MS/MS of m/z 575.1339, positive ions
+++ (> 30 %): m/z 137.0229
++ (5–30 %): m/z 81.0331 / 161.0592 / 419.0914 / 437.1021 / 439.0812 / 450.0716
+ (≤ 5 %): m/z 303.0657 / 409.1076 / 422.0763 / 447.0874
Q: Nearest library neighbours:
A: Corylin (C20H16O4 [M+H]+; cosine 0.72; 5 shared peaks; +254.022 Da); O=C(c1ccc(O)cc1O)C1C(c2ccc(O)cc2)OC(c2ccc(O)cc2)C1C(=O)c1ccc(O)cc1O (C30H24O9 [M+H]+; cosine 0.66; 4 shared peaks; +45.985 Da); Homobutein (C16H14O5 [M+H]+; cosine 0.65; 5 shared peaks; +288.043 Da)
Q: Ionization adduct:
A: [M+H-H2O]+
Q: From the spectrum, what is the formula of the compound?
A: C34H24O10
Q: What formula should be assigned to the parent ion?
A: C34H23O9+
Q: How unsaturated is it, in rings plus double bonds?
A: 23
Q: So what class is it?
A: 2-arylbenzofuran flavonoids
Q: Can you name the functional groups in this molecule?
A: ketone; phenol; benzene ring; furan; epoxide
Q: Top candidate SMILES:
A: CC12CC(c3ccc(O)cc3O1)C13OC1(c1ccc(O)cc1O)Oc1cc(-c4cc5ccc(O)cc5o4)cc(O)c1C3C2=O
Q: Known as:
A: Mulberrofuran q
Q: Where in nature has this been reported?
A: Morus alba, Morus mongolica
Q: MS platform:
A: Orbitrap ID-X
Q: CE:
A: NCE 60
